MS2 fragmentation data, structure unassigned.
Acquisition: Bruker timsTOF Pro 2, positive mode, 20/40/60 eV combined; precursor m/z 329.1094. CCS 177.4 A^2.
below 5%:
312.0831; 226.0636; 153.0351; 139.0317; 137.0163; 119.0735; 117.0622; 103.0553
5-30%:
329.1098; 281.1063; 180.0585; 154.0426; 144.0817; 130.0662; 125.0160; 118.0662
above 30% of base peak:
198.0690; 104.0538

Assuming [M+H]+, what neutral mass results? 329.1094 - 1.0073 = 328.1021 Da.
Elemental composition C15H21ClN2O2S (+2.7 ppm, RDBE 6), picked from 73 formulas within 10 ppm.
Which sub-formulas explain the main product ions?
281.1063 C14H18ClN2O2+, loss of methanethiol (CH4S)
198.0690 C10H13ClNO+, loss of C5H9NOS
180.0585 C10H11ClN+, loss of C5H11NO2S
154.0426 C8H9ClN+, loss of C7H13NO2S
130.0662 C9H8N+, loss of C6H14ClNO2S
118.0662 C8H8N+, loss of C7H14ClNO2S
104.0538 C4H10NS+, loss of C11H12ClNO2
Proposed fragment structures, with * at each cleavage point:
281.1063 *CCC(N)C(=O)N1CCOC(c2ccccc2Cl)C1
198.0690 *N1CCOC(c2ccccc2Cl)C1
104.0538 *C(N)CCSC
Our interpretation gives 2-amino-1-[2-(2-chlorophenyl)morpholin-4-yl]-4-(methylsulfanyl)butan-1-one (C15H21ClN2O2S): CSCCC(N)C(=O)N1CCOC(c2ccccc2Cl)C1
Stereo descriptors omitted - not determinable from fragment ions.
